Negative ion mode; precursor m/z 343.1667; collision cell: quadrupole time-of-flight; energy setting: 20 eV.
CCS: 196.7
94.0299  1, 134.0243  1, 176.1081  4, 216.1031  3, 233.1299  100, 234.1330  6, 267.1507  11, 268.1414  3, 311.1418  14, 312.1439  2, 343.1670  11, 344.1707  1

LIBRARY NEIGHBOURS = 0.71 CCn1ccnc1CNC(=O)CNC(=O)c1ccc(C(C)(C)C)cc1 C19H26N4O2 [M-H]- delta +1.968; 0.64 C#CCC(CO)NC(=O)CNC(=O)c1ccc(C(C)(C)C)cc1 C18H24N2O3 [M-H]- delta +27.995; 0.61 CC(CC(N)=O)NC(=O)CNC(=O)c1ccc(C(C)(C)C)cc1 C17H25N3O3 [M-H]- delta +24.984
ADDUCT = [M-H]-
CANDIDATE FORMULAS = C19H24N2O4 (+1.1 ppm), C12H21FN8O3 (+5.6 ppm), C9H23ClF2N10 (-7.0 ppm); 51 CHNOPSFCl formulas within 10 ppm
FORMULA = C19H24N2O4
PRECURSOR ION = C19H23N2O4-
FRAGMENTS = 311.1418 C18H19N2O3-; 267.1507 C17H19N2O-; 233.1299 C13H17N2O2-; 176.1081 C11H14NO-
NEUTRAL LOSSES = CH4O (methanol) to 311.1418
SMILES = C#CCC(NC(=O)CNC(=O)c1ccc(C(C)(C)C)cc1)C(=O)OC
